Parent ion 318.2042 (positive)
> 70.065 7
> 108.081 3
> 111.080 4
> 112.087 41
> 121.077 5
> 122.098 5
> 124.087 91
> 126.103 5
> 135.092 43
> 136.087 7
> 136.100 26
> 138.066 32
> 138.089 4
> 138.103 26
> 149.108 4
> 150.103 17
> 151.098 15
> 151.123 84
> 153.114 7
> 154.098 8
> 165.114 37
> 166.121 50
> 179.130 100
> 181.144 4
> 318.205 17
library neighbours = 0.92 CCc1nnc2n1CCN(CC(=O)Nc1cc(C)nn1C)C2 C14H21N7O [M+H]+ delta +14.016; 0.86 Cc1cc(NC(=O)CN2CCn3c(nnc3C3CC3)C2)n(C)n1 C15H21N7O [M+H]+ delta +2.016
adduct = [M+H]+
neutral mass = 317.1964
candidate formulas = C15H23N7O (+1.6 ppm), C12H24FN7O2 (-2.0 ppm), C13H28N5O2P (-3.6 ppm), C10H23F4N7 (+5.7 ppm), C14H27N3O5 (+5.8 ppm); 15 CHNOPSFCl formulas within 10 ppm
formula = C15H23N7O
smiles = C(C)(C)c1nnc2n1CCN(CC(=O)Nc1cc(C)nn1C)C2
instrument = Bruker timsTOF Pro 2
collision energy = 40 eV
ccs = 179.5
